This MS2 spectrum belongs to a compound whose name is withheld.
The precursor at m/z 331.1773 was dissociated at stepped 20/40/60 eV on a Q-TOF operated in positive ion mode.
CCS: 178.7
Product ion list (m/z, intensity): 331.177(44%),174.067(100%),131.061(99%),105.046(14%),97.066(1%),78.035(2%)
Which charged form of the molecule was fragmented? [M+H]+. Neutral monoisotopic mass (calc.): 330.1692. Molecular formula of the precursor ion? C17H23N4O3+. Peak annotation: 174.067 C9H8N3O+, 131.061 C8H7N2+, 105.046 C6H5N2+. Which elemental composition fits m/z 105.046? C6H5N2+. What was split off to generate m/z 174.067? C8H15NO2. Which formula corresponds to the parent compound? C17H22N4O3. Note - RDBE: 9. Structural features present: urea; pyridine; morpholine; imidazole. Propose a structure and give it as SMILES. O=C(NCc1cn2ccccc2n1)N1CCOC2(CCCOC2)C1. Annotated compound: N-({imidazo[1,2-a]pyridin-2-yl}methyl)-1,8-dioxa-4-azaspiro[5.5]undecane-4-carboxamide.
